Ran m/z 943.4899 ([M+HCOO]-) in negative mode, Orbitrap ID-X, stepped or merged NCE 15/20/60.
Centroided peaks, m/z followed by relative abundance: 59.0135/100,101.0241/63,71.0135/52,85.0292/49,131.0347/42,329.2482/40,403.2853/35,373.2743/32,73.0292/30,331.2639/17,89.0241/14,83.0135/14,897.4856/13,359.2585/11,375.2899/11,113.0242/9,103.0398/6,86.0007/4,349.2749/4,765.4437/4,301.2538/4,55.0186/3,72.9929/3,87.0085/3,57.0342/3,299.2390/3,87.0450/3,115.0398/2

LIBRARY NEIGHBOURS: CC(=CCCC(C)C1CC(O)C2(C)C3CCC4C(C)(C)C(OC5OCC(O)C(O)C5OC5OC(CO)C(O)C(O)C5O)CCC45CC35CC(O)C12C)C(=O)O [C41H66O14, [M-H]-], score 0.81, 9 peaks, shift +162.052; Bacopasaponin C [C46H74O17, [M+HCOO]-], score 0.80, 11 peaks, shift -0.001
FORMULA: C46H74O17
DIAGNOSTIC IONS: 59.0135 = acetate or sugar cross-ring ion
RDBE: 10
CLASS: Steroids and steroid derivatives
SMILES: CC(C)=CC1CC(O)(C2CCC3(C)C2CCC2C4(C=O)CCC(OC5OCC(O)C(OC6OCC(O)C(O)C6O)C5OC5OC(C)C(O)C(O)C5O)C(C)(C)C4CCC23C)C(O)O1
NAME: Gypenoside A
